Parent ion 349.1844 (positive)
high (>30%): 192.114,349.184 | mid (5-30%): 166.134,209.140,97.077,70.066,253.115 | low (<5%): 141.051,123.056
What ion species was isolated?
[M+H]+
Which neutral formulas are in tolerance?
C18H22F2N4O (+2.7 ppm), C11H25N8O3P (-4.6 ppm), C10H26F2N6O3S (+4.6 ppm), C9H26ClFN8O3 (-8.4 ppm); 42 CHNOPSFCl formulas within 10 ppm
Molecular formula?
C18H22F2N4O
Which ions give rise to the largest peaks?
209.140 C10H17N4O+, 192.114 C10H14N3O+, 166.134 C9H16N3+, 97.077 C5H9N2+, 70.066 C4H8N+
Any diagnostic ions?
70.066 = pyrrolinium (proline/pyrrolidine immonium)
Tentative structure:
CC(NC(=O)N1CCCC1Cc1ccnn1C)c1cccc(F)c1F
Instrument:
Bruker timsTOF Pro 2
CE:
20 eV
Collision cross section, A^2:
175.3
